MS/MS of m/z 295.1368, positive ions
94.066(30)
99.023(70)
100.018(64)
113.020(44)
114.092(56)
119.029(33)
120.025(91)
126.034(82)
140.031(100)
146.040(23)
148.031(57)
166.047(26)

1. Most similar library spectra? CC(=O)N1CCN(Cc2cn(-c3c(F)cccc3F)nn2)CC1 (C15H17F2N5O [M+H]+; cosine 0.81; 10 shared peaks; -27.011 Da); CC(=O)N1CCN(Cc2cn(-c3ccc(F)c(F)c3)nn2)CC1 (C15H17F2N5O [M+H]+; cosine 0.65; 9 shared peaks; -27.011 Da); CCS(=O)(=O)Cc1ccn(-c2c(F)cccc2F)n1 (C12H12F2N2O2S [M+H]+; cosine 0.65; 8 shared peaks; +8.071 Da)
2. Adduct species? [M+H]+
3. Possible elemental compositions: C14H16F2N4O (+1.0 ppm), C16H22O3S (+1.9 ppm), C11H23ClN4OS (+4.8 ppm), C14H19FN4S (-6.5 ppm), C13H26O3S2 (-9.6 ppm); 25 CHNOPSFCl formulas within 10 ppm
4. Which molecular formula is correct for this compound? C14H16F2N4O
5. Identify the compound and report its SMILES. OC1CCN(Cc2cn(-c3c(F)cccc3F)nn2)CC1
6. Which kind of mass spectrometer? Bruker timsTOF Pro 2
7. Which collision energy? 60 eV
8. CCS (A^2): 169.1
